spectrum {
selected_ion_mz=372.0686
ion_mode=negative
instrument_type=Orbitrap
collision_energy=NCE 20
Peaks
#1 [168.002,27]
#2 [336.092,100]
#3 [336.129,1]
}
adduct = [M+Cl]-
neutral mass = 337.0993
formula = C16H17ClFN3O2
fragments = 336.092 C16H16ClFN3O2-; 168.002 C8H4ClFN-
smiles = CNC(=O)C1CCCCN1C(=O)c1[nH]c2ccc(F)cc2c1Cl
